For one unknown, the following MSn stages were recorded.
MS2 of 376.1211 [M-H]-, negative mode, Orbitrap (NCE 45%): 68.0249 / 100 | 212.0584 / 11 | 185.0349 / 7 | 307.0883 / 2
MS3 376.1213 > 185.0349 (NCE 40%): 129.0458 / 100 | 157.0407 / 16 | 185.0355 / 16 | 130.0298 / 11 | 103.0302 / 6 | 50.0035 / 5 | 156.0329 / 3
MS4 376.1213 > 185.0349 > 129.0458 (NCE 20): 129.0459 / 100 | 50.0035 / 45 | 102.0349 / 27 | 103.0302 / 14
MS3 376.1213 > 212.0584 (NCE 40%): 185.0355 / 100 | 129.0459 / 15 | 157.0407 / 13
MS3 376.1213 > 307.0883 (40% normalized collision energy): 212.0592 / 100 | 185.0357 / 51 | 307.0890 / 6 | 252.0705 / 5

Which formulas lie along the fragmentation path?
C20H15FN5O2- -(C10H10FN3)-> C10H5N2O2- -(C2O2)-> C8H5N2-
C20H15FN5O2- -(C2H3N3)-> C18H12FN2O2-
What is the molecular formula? C20H16FN5O2. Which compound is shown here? N-[5-(4-fluorophenoxy)isoquinolin-8-yl]-3-(1H-1,2,3-triazol-1-yl)propanamide. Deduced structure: O=C(CCn1ccnn1)Nc1ccc(Oc2ccc(F)cc2)c2ccncc12.
